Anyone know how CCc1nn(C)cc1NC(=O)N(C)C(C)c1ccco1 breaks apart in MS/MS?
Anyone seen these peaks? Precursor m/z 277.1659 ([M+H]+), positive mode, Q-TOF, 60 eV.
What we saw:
S [30-100%]: [81.046; 95.050; 122.036; 124.051; 136.051; 137.059; 152.082]
M [5-30%]: [96.057]
